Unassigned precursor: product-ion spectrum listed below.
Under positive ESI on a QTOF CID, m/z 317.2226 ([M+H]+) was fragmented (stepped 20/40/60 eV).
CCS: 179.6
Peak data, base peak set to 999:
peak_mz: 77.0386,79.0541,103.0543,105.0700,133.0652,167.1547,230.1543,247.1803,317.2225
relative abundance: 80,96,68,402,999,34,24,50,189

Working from [M+H]+: M = 317.2226 - 1.0073 = 316.2153 Da.
With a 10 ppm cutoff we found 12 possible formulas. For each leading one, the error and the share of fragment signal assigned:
C19H28N2O2 +0.8 ppm, 100%
C12H28N8S -1.4 ppm, 35%
C14H29ClN6 +3.5 ppm, 66%
C12H25FN8O +5.7 ppm, 39%
C15H24N8 +9.3 ppm, 39%
Fragment-based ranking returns C19H28N2O2; error = +0.8 ppm, RDBE = 7.
Product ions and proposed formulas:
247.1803 C15H23N2O+, loss of C4H6O
167.1547 C10H19N2+, loss of C9H10O2
133.0652 C9H9O+, loss of C10H20N2O
105.0700 C8H9+, loss of C11H20N2O2
103.0543 C8H7+, loss of C11H22N2O2
79.0541 C6H7+, loss of C13H22N2O2
77.0386 C6H5+, loss of C13H24N2O2; phenyl
Matched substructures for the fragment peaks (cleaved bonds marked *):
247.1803 *NCC1CCCN(C(=O)c2ccc(C)cc2C)C1
133.0652 *C(=O)c1ccc(C)cc1C
105.0700 *c1ccc(C)cc1C
103.0543 *c1ccc(C)cc1C
Our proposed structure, Cc1ccc(C(=O)N2CCCC(CNC(=O)C(C)C)C2)c(C)c1, matches the formula C19H28N2O2.
